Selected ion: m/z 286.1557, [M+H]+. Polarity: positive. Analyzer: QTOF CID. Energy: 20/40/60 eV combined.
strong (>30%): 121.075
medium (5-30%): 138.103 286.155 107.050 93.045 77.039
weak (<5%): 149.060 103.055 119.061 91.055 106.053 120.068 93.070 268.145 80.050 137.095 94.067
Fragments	138.103 C7H12N3+, 121.075 C7H9N2+, 107.050 C7H7O+
Formula	C16H19N3O2
Rdbe	9
Groups	amide, phenol, benzene ring
Smiles	c1(O)cccc(CCC(=O)NC(C)c2nccnc2C)c1
